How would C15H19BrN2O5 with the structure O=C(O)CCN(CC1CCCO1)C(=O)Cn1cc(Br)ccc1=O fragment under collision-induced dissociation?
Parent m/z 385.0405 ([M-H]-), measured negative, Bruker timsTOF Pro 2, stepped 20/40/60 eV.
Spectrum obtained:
M/Z	intensity	ion
78.9187	720	Br-
171.9403	193	C5H3BrNO-
172.0984	157	C8H14NO3-
185.9562	403	C6H5BrNO-
239.9665	60	C9H7BrNO2-
313.0191	999	C12H14BrN2O3-
385.0391	661	C15H18BrN2O5-
